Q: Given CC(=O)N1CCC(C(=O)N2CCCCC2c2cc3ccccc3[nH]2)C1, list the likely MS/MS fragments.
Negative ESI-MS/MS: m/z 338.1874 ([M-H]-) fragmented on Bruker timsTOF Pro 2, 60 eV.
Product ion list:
Tall (above 30% of base peak):
113.0716 [C5H9N2O-], 116.0506 [C8H6N-], 129.0582 [C9H7N-], 166.0668 [C12H8N-]
Medium (5-30%):
70.0301 [C3H4NO-], 142.0659 [C10H8N-], 155.0839 [C7H11N2O2-], 156.0808 [C11H10N-], 169.0748 [C11H9N2-], 182.0970 [C13H12N-], 197.1079 [C13H13N2-], 199.1252 [C13H15N2-]
Short (below 5%):
84.0447 [C4H6NO-], 155.0733 [C11H9N-], 180.0800 [C13H10N-], 181.0878 [C13H11N-]
CCS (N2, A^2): 190.1
